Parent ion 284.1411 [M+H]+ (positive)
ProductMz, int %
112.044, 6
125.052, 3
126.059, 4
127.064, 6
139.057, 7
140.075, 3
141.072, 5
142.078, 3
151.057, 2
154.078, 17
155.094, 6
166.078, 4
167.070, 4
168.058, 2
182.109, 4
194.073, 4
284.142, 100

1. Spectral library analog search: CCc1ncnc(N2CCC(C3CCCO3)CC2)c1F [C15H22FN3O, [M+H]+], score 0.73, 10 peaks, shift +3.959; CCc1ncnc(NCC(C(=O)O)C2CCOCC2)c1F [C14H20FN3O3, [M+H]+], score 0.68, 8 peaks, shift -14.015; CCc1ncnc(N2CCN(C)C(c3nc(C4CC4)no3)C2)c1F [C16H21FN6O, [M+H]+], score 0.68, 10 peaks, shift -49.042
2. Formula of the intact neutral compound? C13H18FN3O3
3. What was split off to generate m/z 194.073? C4H10O2
4. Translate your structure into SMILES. CCc1ncnc(N2CC(C)OC(C(=O)OC)C2)c1F
5. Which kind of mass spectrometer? Bruker timsTOF Pro 2
6. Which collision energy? stepped 20/40/60 eV
7. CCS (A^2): 165.5
